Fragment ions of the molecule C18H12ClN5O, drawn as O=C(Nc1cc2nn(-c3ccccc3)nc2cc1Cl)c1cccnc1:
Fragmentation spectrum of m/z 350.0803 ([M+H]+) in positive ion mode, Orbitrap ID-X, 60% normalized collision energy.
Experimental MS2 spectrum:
strong (>30%): 78.0337 [C5H4N+] 79.0415 [C5H5N+] 80.0493 [C5H6N+] 96.0442 106.0286 [C6H4NO+] 154.0650 314.1038 [C18H12N5O+]
medium (5-30%): 53.0386 92.0493 111.0314 182.0600 210.0663 244.0511 305.0589 333.0538 [C18H10ClN4O+] 350.0801 [C18H13ClN5O+]
